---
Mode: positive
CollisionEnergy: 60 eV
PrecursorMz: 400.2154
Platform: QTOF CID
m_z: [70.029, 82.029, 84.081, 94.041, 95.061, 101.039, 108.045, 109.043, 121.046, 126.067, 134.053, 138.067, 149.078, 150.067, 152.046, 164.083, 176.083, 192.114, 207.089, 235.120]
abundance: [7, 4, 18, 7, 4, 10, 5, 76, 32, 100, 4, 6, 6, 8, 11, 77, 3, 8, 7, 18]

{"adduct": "[M+H]+", "formula": "C21H26FN5O2", "fragments": "235.120 C11H15N4O2+; 121.046 C8H6F+; 84.081 C5H10N+", "diagnostic_ions": "84.081 = tetrahydropyridinium (piperidine type)", "smiles": "N(CC1(c2ccc(F)cc2)CC1)C(=O)N1CCC(Nc2nccc(OC)n2)CC1"}
